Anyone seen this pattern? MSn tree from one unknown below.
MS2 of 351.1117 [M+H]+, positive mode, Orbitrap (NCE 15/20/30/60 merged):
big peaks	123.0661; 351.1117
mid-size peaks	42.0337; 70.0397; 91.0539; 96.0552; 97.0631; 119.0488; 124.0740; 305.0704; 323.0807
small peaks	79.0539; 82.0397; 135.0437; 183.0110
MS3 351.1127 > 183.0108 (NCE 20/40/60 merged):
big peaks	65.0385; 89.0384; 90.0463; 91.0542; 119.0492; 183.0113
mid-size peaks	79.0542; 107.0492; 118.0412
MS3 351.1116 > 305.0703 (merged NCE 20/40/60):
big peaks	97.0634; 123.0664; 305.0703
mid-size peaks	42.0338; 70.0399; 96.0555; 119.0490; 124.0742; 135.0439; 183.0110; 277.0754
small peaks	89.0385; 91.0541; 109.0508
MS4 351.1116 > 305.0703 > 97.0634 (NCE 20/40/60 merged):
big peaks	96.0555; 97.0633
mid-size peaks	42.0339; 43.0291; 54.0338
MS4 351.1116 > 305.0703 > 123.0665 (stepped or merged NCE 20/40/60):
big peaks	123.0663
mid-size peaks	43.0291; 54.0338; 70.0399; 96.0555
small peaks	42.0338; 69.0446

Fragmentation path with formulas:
C15H19N4O4S+ -(C7H12N4O)-> C8H7O3S+
C15H19N4O4S+ -(C2H6O)-> C13H13N4O3S+ -(C9H6NO3S)-> C4H7N3+
C15H19N4O4S+ -(C2H6O)-> C13H13N4O3S+ -(C8H6O3S)-> C5H7N4+
What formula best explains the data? C15H18N4O4S. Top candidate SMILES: C1Cn2cnnc2CN1S(=O)(=O)c1ccc(C)c(C(=O)OCC)c1.
